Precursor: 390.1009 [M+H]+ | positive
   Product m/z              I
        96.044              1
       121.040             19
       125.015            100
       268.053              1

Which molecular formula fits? C22H16ClN3O2. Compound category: N-alkylindoles. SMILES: c1cc(Cn2cc(C(=O)C(=O)Nc3ccncc3)c3ccccc32)ccc1Cl. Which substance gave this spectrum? Indibulin. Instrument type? Orbitrap ID-X. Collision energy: NCE 60.
